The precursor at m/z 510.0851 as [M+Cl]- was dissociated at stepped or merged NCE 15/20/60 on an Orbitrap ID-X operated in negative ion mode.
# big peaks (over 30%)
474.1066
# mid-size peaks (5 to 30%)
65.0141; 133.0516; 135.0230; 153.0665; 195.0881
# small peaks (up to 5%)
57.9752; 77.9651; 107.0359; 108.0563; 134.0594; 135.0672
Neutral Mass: 475.1160
Precursor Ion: C18H23ClF2N5O4S2-
Formula: C18H23F2N5O4S2
Rdbe: 9
Class: Organosulfur compounds > Thioethers > Aryl thioethers
Groups: alcohol, aniline nitrogen, sulfonamide, thioether, benzene ring, pyrimidine, aryl fluoride
Smiles: CC(Nc1cc(NS(=O)(=O)N2CCC2)nc(SCc2cccc(F)c2F)n1)C(O)CO
